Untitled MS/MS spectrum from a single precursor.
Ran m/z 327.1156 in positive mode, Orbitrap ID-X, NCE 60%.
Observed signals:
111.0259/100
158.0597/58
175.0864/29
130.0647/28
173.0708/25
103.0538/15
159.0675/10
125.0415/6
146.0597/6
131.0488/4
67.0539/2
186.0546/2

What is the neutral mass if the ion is [M+H]+? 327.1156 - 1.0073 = 326.1083 Da.
Of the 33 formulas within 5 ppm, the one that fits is C18H18N2O2S (-1.8 ppm, RDBE 11).
Fragment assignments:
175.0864 C10H11N2O+, loss of C8H8OS
173.0708 C10H9N2O+, loss of C8H10OS
159.0675 C10H9NO+, loss of C8H10NOS
158.0597 C10H8NO+, loss of C8H11NOS
130.0647 C9H8N+, loss of C9H11NO2S
125.0415 C7H9S+, loss of C11H10N2O2
111.0259 C6H7S+, loss of C12H12N2O2
Taken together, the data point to Cc1ccsc1CCC(=O)NCc1cncc(-c2ccoc2)c1 (C18H18N2O2S).
